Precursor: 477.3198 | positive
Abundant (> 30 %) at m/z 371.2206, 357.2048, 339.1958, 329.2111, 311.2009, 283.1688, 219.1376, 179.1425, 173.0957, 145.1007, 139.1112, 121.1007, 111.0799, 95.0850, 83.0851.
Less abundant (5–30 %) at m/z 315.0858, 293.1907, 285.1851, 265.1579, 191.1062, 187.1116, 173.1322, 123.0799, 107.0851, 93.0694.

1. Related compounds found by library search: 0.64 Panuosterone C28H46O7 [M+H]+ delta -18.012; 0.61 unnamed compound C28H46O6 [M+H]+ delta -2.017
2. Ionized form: [M+H]+
3. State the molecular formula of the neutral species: C28H44O6
4. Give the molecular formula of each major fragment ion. 357.2048 C22H29O4+, 329.2111 C21H29O3+, 311.2009 C21H27O2+, 219.1376 C14H19O2+, 145.1007 C11H13+, 121.1007 C9H13+, 111.0799 C7H11O+, 95.0850 C7H11+
5. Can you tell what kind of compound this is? Bile acids, alcohols and derivatives
6. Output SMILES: C=C(CC(O)C(C)(O)C1CCC2(O)C3=CC(=O)C4CC(O)C(O)CC4(C)C3CCC12C)C(C)C
7. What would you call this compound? Ergosta-7,24(28)-dien-6-one, 2,3,14,20,22-pentahydroxy-, (2beta,3beta,5beta,22R)-
8. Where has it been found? Polyporus umbellatus
9. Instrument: Orbitrap ID-X
10. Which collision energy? NCE 30
